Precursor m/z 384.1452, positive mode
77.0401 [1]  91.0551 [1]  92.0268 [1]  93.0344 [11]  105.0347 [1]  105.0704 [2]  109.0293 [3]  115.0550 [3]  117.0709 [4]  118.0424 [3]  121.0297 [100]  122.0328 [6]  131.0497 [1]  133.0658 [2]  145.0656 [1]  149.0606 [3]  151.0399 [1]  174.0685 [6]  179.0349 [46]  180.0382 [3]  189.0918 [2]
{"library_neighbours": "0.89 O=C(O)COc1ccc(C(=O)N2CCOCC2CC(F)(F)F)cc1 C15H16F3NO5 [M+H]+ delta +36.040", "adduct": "[M+H]+", "formula": "C21H21NO6", "fragments": "179.0349 C9H7O4+, 121.0297 C7H5O2+, 93.0344 C6H5O+", "groups": "carboxylic acid; amide; benzene ring; pyrrolidine", "smiles": "O=C(O)COc1ccc(C(=O)N2CCCC2c2cccc3c2OCCO3)cc1", "instrument": "Bruker timsTOF Pro 2", "collision_energy": "60 eV", "ccs": "184.2"}
